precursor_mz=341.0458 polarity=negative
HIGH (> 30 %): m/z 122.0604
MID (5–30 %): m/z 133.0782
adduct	[M-H]-
formula	C15H16Cl2N2O3
fragments	122.0604 C7H8NO-
smiles	O=C(O)C1CCN(C2CCN(c3ccc(Cl)cc3Cl)C2=O)C1
instrument	Bruker timsTOF Pro 2
collision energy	40 eV
ccs	186.6
